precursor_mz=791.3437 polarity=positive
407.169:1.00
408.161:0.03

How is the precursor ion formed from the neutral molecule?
[2M+Na]+
Mass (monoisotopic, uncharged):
384.1773
Give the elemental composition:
C18H23F3N4O2
Instrument:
Bruker timsTOF Pro 2
Energy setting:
40 eV
CCS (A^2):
274.0
